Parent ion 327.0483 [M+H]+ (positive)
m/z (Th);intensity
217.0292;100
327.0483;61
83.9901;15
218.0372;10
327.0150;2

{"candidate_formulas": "C10H12F6O3S (-0.3 ppm), C14H10N6S2 (+0.6 ppm), C7H11ClF4N4O4 (+1.6 ppm), C12H14Cl2F2N2O2 (+3.0 ppm), C9H11F5O7 (-4.5 ppm); 52 CHNOPSFCl formulas within 5 ppm", "formula": "C14H10N6S2", "precursor_ion": "C14H11N6S2+", "fragments": "218.0372 C8H6N6S+, 217.0292 C8H5N6S+", "smiles": "c12nnc(CSc3ccccc3)n1nc(-c1cnccn1)s2", "instrument": "Orbitrap ID-X", "collision_energy": "NCE 20%"}
